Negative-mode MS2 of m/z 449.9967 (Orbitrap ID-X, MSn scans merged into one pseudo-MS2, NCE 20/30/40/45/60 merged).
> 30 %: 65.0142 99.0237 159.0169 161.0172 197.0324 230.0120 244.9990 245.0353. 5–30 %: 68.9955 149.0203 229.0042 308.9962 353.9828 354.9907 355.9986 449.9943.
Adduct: [M-H]-
Formula: C16H13ClF3N3O3S2
Precursor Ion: C16H12ClF3N3O3S2-
Groups: methoxy; aniline nitrogen; sulfonamide; benzene ring; thiophene; pyrazole; trifluoromethyl
Smiles: COc1ccc(Cl)cc1NS(=O)(=O)c1cc(-c2cc(C(F)(F)F)[nH]n2)sc1C
